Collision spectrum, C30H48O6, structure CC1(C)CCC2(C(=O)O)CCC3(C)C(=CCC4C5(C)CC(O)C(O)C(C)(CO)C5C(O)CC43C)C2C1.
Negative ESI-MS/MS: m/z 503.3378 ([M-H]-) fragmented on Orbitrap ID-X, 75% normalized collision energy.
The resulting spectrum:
- above 30% of base peak: 73.0289 [C3H5O2-]	389.2842 [C28H37O-]	503.3380 [C30H47O6-]
- 5-30%: 391.2984 [C28H39O-]
